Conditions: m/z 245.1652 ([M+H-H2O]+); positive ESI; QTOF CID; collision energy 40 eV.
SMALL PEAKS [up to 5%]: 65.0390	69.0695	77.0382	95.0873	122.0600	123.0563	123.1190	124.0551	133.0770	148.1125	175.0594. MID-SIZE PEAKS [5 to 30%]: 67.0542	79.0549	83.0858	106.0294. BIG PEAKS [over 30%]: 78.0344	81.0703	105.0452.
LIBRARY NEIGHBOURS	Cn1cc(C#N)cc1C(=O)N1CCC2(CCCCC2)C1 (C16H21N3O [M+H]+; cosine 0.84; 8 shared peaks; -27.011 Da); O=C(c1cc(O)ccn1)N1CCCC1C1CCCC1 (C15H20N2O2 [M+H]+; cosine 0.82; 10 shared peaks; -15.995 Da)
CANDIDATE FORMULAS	C8H22N8S (-1.2 ppm), C15H22N2O2 (+1.4 ppm), C10H23ClN6 (+4.6 ppm), C14H27ClO2 (-5.6 ppm), C8H19FN8O (+7.3 ppm); 7 CHNOPSFCl formulas within 10 ppm
FORMULA	C15H22N2O2
SMILES	CC(CO)(NC(=O)c1ccccn1)C1CCCCC1
NAME	N-(2-cyclohexyl-1-hydroxypropan-2-yl)pyridine-2-carboxamide
